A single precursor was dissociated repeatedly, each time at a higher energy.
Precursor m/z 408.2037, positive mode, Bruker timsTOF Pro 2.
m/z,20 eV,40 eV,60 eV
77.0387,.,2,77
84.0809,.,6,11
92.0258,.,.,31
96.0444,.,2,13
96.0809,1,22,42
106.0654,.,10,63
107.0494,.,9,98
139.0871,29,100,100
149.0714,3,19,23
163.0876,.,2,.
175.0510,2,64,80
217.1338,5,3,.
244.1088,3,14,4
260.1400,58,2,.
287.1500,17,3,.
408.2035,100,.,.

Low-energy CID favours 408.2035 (C22H26N5O3+), whereas high-energy CID favours 139.0871 (C7H11N2O+).
adduct	[M+H]+
fragments	287.1500 C15H19N4O2+; 260.1400 C14H18N3O2+; 244.1088 C13H14N3O2+; 175.0510 C9H7N2O2+; 149.0714 C8H9N2O+; 139.0871 C7H11N2O+; 107.0494 C7H7O+; 106.0654 C7H8N+
formula	C22H25N5O3
smiles	COc1cccc(-c2noc(NC3CCN(CC(=O)Nc4ccccc4)CC3)n2)c1
